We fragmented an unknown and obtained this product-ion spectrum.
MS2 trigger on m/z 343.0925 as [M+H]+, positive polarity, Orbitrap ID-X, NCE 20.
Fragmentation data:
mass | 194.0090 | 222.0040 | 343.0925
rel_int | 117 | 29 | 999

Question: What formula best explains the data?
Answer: C18H18N2OS2
Question: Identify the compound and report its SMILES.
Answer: CCc1ccccc1NC(=O)Cc1sc(C)nc1-c1cccs1
